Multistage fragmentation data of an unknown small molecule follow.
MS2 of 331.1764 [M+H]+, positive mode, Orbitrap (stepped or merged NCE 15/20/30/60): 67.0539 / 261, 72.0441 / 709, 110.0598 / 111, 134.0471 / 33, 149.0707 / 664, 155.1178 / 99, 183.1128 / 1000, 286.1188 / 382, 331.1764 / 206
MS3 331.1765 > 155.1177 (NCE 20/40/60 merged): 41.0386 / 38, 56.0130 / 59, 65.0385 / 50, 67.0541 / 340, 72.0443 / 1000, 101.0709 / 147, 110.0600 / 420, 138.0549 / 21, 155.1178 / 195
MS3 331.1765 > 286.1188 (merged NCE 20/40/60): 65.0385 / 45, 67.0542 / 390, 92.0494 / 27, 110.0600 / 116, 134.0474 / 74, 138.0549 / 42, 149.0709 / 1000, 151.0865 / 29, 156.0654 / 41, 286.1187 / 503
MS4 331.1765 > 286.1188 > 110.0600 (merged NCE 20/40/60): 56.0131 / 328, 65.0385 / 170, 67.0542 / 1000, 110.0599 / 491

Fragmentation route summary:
C17H23N4O3+ -(C9H8N2O2)-> C8H15N2O+
C17H23N4O3+ -(C2H7N)-> C15H16N3O3+ -(C9H8N2O2)-> C6H8NO+
Which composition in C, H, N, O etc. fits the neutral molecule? C17H22N4O3
Assigned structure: C1CN(C(=O)N(C)C)CCC1C(=O)N(C)c1nc2ccccc2o1
